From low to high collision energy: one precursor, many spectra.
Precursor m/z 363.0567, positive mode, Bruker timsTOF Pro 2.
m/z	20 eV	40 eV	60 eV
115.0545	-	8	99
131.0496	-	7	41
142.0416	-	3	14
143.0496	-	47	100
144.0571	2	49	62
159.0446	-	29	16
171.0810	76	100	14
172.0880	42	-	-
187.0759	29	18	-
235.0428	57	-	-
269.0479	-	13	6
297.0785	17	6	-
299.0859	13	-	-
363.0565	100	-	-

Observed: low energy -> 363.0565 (C17H16ClN2O3S+) base peak; high energy -> 143.0496 (C10H7O+) base peak.
{"adduct": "[M+H]+", "fragments": "299.0859 C16H15N2O2S+; 235.0428 C12H11O3S+; 171.0810 C12H11O+; 143.0496 C10H7O+; 115.0545 C9H7+", "formula": "C17H15ClN2O3S", "smiles": "c1cc(OCC)cc2ccc(S(=O)(=O)Nc3ccc(Cl)cn3)cc12"}
